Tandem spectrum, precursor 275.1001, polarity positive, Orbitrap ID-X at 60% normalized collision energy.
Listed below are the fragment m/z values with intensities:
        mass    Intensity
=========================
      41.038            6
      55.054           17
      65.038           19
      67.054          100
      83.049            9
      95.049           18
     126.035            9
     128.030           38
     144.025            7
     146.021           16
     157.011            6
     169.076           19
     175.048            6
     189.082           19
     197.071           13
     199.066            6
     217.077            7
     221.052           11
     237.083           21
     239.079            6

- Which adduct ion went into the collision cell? [M+H]+
- Exact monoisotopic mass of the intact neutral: 274.0929
- Assign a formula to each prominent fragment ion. 237.083 C12H11F2N2O+; 128.030 C6H4F2N+; 67.054 C5H7+
- What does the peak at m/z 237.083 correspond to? C12H11F2N2O+
- Assigned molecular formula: C12H13F3N2O2
- Putative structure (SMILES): CC1CN(c2ncccc2C(F)(F)F)CC1C(=O)O
